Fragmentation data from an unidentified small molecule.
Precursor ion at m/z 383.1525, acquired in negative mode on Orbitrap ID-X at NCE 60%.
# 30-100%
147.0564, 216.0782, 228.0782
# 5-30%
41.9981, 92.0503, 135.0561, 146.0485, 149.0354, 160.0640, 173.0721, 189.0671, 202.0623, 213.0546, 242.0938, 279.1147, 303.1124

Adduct [M-H]- -> M = 383.1525 + 1.0073 = 384.1598 Da
The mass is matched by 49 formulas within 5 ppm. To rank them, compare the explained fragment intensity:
C20H21FN4O3 0.0 ppm, 100%
C11H23F2N8O3P -0.3 ppm, 100%
C23H20N4O2 +3.0 ppm, 100%
C13H18F2N10O2 +4.0 ppm, 100%
Fragments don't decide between C20H21FN4O3 and C23H20N4O2 here. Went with C20H21FN4O3 (0.0 ppm, RDBE 12).
Main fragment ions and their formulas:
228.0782 C12H10N3O2-, loss of C8H10FNO
216.0782 C11H10N3O2-, loss of C9H10FNO
202.0623 C10H8N3O2-, loss of C10H12FNO
160.0640 C9H8N2O-, loss of C11H12FN2O2
147.0564 C8H7N2O-, loss of C12H13FN2O2
146.0485 C8H6N2O-, loss of C12H14FN2O2
41.9981 CNO-, loss of C19H20FN3O2; cyanate
Likely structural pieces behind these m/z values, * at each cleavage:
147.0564 *c1ccc2[nH]c(=O)n(C)c2c1
146.0485 *c1ccc2[nH]c(=O)n(C)c2c1
Solution: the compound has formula C20H21FN4O3 and SMILES COc1cc(F)ccc1N1CCN(C(=O)c2ccc3[nH]c(=O)n(C)c3c2)CC1.
